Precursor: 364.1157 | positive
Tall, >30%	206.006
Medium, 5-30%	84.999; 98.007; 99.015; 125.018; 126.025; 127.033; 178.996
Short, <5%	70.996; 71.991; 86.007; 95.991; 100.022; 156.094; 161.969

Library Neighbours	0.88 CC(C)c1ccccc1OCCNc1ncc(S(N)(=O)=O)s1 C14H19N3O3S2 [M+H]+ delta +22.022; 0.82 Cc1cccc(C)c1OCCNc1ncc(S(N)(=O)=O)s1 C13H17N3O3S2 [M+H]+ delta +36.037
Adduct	[M+H]+
Neutral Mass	363.1075
Formula	C17H21N3O2S2
Fragments	126.025 C5H6N2S+; 125.018 C5H5N2S+; 98.007 C4H4NS+
Smiles	Cc1cc(C)cc(C2=CCN(c3nc(C)c(S(N)(=O)=O)s3)CC2)c1
Instrument	Bruker timsTOF Pro 2
Collision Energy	60 eV
Ccs	196.4
